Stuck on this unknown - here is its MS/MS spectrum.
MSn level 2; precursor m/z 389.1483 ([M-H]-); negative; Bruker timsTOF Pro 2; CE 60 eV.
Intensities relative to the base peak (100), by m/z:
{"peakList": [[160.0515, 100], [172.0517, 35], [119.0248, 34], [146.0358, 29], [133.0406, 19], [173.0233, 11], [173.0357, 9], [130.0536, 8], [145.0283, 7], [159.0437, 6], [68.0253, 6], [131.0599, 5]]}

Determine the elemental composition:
C19H18N8O2
Compound:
N-[4-methoxy-3-(5-methyl-1H-1,2,3,4-tetrazol-1-yl)phenyl]-2-methyl-4-(1H-1,2,4-triazol-1-yl)benzamide
SMILES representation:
COc1ccc(NC(=O)c2ccc(-n3cncn3)cc2C)cc1-n1nnnc1C
